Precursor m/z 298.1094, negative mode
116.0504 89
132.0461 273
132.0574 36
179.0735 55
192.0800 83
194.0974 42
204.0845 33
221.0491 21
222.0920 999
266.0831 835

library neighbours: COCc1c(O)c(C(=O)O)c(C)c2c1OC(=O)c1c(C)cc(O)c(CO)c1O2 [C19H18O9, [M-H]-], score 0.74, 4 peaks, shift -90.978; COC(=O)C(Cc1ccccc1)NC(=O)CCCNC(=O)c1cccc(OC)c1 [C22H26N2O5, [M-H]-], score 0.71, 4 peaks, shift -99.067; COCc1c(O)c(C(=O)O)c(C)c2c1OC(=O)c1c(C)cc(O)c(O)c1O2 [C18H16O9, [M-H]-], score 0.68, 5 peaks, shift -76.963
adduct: [M-H]-
neutral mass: 299.1158
candidate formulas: C9H19ClFN5O3 (+2.1 ppm), C17H17NO4 (+3.1 ppm), C9H21N3O6S (+5.2 ppm), C12H26ClNOS2 (+7.5 ppm), C10H22FN3O2S2 (+9.8 ppm); 32 CHNOPSFCl formulas within 10 ppm
formula: C17H17NO4
fragments: 266.0831 C16H12NO3-, 222.0920 C15H12NO-, 132.0461 C8H6NO-
smiles: O=C(Nc1ccccc1CC(=O)OC)c1ccoc1C1CC1
instrument: Bruker timsTOF Pro 2
collision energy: 20/40/60 eV combined
ccs: 172.2
